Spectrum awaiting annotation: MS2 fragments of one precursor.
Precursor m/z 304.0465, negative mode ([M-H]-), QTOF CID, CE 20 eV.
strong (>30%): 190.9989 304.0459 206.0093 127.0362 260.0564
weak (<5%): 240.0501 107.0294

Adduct [M-H]- -> M = 304.0465 + 1.0073 = 305.0538 Da
Mass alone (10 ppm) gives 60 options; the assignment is C12H13F2NO4S, error +1.4 ppm, RDBE 6.
Fragment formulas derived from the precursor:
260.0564 C11H12F2NO2S-, loss of carbon dioxide (CO2)
206.0093 C7H6F2NO2S-, loss of C5H6O2
190.9989 C7H5F2O2S-, loss of C5H7NO2
127.0362 C7H5F2-, loss of C5H7NO4S
Each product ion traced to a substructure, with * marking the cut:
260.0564 *C1CC(NS(=O)(=O)c2cc(F)c(C)cc2F)C1
206.0093 *NS(=O)(=O)c1cc(F)c(C)cc1F
190.9989 *S(=O)(=O)c1cc(F)c(C)cc1F
127.0362 *c1cc(F)c(C)cc1F
ID: Cc1cc(F)c(S(=O)(=O)NC2CC(C(=O)O)C2)cc1F  FORMULA: C12H13F2NO4S
Other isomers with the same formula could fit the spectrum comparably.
